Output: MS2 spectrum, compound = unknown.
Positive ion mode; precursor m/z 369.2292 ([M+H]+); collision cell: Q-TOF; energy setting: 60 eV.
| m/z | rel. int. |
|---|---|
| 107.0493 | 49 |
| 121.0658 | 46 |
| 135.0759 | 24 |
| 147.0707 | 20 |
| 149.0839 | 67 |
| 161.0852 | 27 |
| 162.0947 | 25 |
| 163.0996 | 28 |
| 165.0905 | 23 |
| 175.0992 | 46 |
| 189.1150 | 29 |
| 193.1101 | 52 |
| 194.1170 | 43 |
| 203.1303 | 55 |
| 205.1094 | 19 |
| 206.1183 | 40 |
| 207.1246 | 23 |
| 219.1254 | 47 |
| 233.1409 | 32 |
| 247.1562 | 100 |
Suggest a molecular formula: C21H28N4O2
What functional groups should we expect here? methoxy; benzene ring; piperidine; morpholine; pyrimidine
Structural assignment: COc1ccc(CC2CCN(c3ccnc(N4CCOCC4)n3)CC2)cc1
Putative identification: 4-(4-{4-[(4-methoxyphenyl)methyl]piperidin-1-yl}pyrimidin-2-yl)morpholine
